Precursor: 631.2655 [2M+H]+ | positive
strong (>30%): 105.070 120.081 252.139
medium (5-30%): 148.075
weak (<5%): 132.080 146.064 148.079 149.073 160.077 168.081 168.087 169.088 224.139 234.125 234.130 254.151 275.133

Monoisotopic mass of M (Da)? 315.1293. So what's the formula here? C18H21NO2S. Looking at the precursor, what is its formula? C36H43N2O4S2+. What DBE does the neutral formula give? 9. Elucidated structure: Cc1ccc(CC(=O)Nc2cccc(CS(C)=O)c2C)cc1. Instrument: Bruker timsTOF Pro 2. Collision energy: 60 eV. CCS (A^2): 245.2.
